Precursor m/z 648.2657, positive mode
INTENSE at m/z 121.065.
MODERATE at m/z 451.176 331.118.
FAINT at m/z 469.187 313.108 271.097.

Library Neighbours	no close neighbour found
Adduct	[M+NH4]+
Candidate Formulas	C36H39ClN2O4S (-0.1 ppm), C32H38O13 (+1.0 ppm), C21H46Cl2FN6O6PS (+3.3 ppm), C21H40F2N2O17 (+3.8 ppm); 427 CHNOPSFCl formulas within 5 ppm
Formula	C32H38O13
Class	Prenol lipids / Terpene glycosides
Np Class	Terpenoids > Monoterpenoids
Smiles	CC=C1C(OC2OC(CO)C(O)C(O)C2O)OC=C(C(=O)OCCc2ccc(O)cc2)C1CC(=O)OCCc1ccc(O)cc1
Main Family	Oleaceae
Instrument	Orbitrap ID-X
Collision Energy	NCE 15%
